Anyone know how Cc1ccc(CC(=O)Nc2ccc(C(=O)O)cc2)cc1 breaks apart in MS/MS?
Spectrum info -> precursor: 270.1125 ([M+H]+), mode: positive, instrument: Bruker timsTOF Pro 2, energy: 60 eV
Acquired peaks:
intense: m/z 105.0710 [C8H9+] 77.0398 [C6H5+] 79.0555 [C6H7+] 103.0550 [C8H7+]
moderate: m/z 94.0661 [C6H8N+]
faint: m/z 93.0585 [C6H7N+]
CCS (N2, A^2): 168.2
